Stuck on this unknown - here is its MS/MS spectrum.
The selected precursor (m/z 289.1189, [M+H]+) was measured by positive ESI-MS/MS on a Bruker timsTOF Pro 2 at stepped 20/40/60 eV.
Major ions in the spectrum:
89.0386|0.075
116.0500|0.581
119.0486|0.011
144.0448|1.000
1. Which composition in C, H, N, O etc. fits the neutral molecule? C15H16N2O4
2. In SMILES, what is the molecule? O=C(O)CC1COCCN1C(=O)c1cccc2[nH]ccc12
